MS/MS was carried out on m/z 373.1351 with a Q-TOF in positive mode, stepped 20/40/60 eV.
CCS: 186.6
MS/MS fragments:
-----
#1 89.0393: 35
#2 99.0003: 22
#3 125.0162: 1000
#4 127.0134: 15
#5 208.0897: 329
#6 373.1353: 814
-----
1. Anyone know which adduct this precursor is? [M+H]+
2. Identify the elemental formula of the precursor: C17H26ClN2O3S+
3. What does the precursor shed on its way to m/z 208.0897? C5H11NO3S
4. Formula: C17H25ClN2O3S
5. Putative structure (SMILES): O=S(=O)(CC1CCCO1)NC1CCN(Cc2ccc(Cl)cc2)CC1
6. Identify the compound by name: N-{1-[(4-chlorophenyl)methyl]piperidin-4-yl}-1-(oxolan-2-yl)methanesulfonamide
